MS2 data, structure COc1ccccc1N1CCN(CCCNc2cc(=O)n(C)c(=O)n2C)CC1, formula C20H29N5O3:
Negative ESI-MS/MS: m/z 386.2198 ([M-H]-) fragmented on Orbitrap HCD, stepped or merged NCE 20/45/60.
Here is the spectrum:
30-100% | 386.2182 [C20H28N5O3-]
5-30% | 54.0344 [C3H4N-]	134.0605 [C8H8NO-]	180.0771 [C8H10N3O2-]	217.1337 [C13H17N2O-]	237.1346 [C11H17N4O2-]
0-5% | 87.0559	97.0402 [C4H5N2O-]	154.0614 [C6H8N3O2-]	177.1026 [C10H13N2O-]	272.1758	329.1971
